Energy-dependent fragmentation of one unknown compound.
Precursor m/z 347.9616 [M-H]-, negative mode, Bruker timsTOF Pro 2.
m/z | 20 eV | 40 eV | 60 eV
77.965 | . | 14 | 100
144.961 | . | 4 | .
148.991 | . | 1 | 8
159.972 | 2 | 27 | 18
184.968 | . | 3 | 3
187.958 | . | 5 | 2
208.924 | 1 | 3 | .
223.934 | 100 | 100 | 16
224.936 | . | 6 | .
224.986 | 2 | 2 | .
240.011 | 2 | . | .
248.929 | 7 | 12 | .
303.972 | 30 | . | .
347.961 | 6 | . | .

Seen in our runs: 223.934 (C6H4Cl2NO2S-) tops the low-energy scan, 77.965 (NO2S-) tops the high-energy scan.
Question: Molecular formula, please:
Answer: C11H9Cl2N3O4S
Question: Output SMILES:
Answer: Cn1nc(NS(=O)(=O)c2cccc(Cl)c2Cl)cc1C(=O)O
Question: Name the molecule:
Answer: 3-(2,3-dichlorobenzenesulfonamido)-1-methyl-1H-pyrazole-5-carboxylic acid
